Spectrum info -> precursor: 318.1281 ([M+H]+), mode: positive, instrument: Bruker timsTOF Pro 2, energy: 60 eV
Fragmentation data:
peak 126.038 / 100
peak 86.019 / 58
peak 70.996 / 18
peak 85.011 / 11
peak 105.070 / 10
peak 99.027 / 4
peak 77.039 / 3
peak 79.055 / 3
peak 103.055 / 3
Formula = C16H19N3O2S
Name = 1-(3,4-dihydro-2H-1-benzopyran-3-yl)-3-[(4,5-dimethyl-1,3-thiazol-2-yl)methyl]urea
Smiles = Cc1nc(CNC(=O)NC2COc3ccccc3C2)sc1C
